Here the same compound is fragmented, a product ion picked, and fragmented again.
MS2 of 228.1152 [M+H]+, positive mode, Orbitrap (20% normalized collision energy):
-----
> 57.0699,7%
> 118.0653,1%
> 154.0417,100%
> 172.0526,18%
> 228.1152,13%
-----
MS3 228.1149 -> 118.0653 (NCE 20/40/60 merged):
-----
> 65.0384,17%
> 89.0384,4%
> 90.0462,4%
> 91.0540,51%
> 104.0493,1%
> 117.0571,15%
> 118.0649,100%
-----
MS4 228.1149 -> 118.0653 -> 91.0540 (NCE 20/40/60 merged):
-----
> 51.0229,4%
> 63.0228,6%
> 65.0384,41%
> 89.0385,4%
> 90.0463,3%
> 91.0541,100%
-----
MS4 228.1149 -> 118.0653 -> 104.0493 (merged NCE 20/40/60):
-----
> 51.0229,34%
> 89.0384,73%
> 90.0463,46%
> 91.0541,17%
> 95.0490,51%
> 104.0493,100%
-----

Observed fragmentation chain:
C12H19ClNO+ -(C4H11ClO)-> C8H8N+ -(CHN)-> C7H7+
C12H19ClNO+ -(C4H11ClO)-> C8H8N+ -(CH2)-> C7H6N+
Formula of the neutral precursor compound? C12H18ClNO. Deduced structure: CC(C)(C)NCC(O)c1ccccc1Cl.
